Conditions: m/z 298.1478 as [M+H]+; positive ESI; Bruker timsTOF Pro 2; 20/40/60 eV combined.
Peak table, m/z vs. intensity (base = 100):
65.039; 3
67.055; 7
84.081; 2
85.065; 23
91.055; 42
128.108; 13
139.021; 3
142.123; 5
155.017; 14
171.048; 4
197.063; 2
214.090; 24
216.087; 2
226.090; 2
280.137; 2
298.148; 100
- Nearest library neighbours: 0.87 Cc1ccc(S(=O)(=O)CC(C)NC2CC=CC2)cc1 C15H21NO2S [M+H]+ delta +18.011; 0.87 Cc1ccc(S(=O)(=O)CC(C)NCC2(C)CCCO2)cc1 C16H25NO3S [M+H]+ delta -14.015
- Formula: C15H23NO3S
- Fragment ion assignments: 214.090 C10H16NO2S+; 155.017 C7H7O2S+; 128.108 C7H14NO+; 91.055 C7H7+; 85.065 C5H9O+
- Resolved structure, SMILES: Cc1ccc(S(=O)(=O)CC(C)NC2CCCOC2)cc1
